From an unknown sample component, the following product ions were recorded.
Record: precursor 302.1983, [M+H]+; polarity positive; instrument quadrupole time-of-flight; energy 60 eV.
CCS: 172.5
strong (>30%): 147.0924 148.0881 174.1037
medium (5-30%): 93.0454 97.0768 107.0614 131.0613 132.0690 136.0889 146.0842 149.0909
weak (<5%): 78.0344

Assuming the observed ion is [M+H]+, M is 302.1983 - 1.0073 = 301.1910 Da.
Within 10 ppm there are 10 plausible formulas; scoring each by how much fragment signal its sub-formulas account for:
C13H24FN5O2 -1.3 ppm, 25%
C16H23N5O +2.5 ppm, 98%
C14H28N3O2P -3.0 ppm, 23%
C15H28ClN3O -3.5 ppm, 5%
C13H27N5OS -8.7 ppm, 16%
Note: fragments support C16H23N5O best. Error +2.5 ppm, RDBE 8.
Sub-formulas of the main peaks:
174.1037 C10H12N3+, loss of C6H12N2O
148.0881 C8H10N3+, loss of C8H14N2O
147.0924 C9H11N2+, loss of C7H13N3O
132.0690 C8H8N2+, loss of C8H16N3O
93.0454 C5H5N2+, loss of C11H19N3O
The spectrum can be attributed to 2-[(2S,4R)-2-(4,5-dimethyl-1H-imidazol-2-yl)-4-methoxypyrrolidin-1-yl]-4,6-dimethylpyrimidine, C16H23N5O, COC1CC(c2nc(C)c(C)[nH]2)N(c2nc(C)cc(C)n2)C1.
